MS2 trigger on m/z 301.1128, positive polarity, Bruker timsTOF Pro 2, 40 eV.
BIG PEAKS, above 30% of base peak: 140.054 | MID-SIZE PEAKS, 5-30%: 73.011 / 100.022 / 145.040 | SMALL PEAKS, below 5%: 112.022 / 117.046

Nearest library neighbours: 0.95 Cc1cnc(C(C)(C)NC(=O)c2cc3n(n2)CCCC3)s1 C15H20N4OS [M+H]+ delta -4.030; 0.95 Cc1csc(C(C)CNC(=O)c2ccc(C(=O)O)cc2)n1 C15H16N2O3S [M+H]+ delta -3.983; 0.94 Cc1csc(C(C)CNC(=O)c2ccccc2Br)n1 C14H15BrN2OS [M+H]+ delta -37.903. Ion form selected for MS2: [M+H]+. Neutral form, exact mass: 300.1045. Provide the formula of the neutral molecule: C15H16N4OS. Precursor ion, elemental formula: C15H17N4OS+. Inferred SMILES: Cc1cnc(C(C)(C)NC(=O)c2cccc3cn[nH]c23)s1. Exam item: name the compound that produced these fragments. N-[2-(5-methyl-1,3-thiazol-2-yl)propan-2-yl]-1H-indazole-7-carboxamide.
